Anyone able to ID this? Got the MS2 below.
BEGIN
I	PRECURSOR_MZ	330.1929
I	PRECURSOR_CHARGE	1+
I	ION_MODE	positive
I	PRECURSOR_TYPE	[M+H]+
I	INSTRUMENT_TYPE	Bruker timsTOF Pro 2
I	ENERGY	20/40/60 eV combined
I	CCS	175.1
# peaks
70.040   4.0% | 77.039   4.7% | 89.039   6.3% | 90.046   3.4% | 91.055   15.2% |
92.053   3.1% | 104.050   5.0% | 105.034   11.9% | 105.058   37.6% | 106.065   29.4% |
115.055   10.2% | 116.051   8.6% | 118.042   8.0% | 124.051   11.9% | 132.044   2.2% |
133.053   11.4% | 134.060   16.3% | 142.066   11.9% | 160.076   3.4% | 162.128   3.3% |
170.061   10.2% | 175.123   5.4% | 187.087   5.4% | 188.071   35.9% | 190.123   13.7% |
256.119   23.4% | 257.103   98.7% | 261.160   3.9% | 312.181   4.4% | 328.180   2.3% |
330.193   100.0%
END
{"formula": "C17H23N5O2", "rdbe": "9", "groups": "amide, benzene ring", "smiles": "c1ncn(CCC(=O)NCc2ccc(C(=O)NC(C)CC)cc2)n1", "name": "N-(butan-2-yl)-4-{[3-(1H-1,2,4-triazol-1-yl)propanamido]methyl}benzamide"}
